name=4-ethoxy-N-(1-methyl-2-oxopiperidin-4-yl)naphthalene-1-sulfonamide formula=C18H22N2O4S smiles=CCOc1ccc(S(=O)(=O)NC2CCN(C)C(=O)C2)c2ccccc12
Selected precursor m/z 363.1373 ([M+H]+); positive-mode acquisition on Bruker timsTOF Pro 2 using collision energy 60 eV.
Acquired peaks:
77.039=3 89.039=3 103.055=20 105.034=15 112.077=3 115.055=100 131.050=43 143.050=85 159.045=64 171.081=5
